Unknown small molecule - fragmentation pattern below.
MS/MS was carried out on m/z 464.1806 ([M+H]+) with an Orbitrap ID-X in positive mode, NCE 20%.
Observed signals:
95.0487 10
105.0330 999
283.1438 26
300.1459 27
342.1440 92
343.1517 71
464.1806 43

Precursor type [M+H]+; M(neutral) = 464.1806 - 1.0073 = 463.1733 Da.
Within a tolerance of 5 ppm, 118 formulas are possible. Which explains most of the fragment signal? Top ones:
C19H26N7O5P 0.0 ppm, 100%
C20H26ClN7O4 -0.3 ppm, 100%
C18H22FN9O5 +1.1 ppm, 100%
C25H25N3O6 -2.2 ppm, 100%
Rather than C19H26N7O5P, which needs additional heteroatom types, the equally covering C25H25N3O6 is selected (-2.2 ppm, RDBE 15).
Diagnostic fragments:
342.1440 C18H20N3O4+, loss of C7H6O2
105.0330 C7H5O+, loss of C18H21N3O5; benzoyl
The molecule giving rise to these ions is CCOc1cc(NC(=O)c2ccc(C)c([N+](=O)[O-])c2)c(OCC)cc1NC(=O)c1ccccc1 (C25H25N3O6).
